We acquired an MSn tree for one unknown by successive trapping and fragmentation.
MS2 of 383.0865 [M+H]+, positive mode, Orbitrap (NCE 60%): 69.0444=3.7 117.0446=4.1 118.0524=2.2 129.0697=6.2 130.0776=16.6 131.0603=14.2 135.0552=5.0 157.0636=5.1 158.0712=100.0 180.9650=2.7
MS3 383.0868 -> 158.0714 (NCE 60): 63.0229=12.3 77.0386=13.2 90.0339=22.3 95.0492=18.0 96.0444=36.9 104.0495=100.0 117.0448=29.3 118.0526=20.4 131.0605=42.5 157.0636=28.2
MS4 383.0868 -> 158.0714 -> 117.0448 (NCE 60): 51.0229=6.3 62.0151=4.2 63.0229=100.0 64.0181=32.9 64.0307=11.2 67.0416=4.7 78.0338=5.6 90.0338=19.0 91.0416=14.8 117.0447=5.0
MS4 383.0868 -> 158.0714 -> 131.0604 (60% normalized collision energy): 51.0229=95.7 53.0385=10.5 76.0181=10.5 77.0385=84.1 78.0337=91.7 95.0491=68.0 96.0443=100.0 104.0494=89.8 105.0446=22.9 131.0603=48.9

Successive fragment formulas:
C19H20BrN4+ -(C10H12BrN)-> C9H8N3+ -(C2H3N)-> C7H5N2+
C19H20BrN4+ -(C10H12BrN)-> C9H8N3+ -(CHN)-> C8H7N2+
Question: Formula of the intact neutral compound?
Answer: C19H19BrN4
Question: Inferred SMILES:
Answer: Brc1cccc(C2(CNC(c3cccnc3)c3ncc[nH]3)CC2)c1
